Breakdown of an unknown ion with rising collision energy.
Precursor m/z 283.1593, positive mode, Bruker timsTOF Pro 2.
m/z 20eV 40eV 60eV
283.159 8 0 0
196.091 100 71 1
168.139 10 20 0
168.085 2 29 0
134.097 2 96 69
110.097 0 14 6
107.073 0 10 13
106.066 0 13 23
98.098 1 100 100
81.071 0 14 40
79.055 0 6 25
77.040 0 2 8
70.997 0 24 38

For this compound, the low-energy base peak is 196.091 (C9H14N3S+) and the high-energy base peak is 98.098 (C6H12N+).
Adduct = [M+H]+
Fragments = 196.091 C9H14N3S+; 168.139 C10H18NO+; 134.097 C9H12N+; 110.097 C7H12N+; 107.073 C7H9N+; 106.066 C7H8N+; 98.098 C6H12N+; 81.071 C6H9+
Formula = C13H22N4OS
Smiles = C(C)CNC(=O)C1(NCc2csnn2)CCCCC1
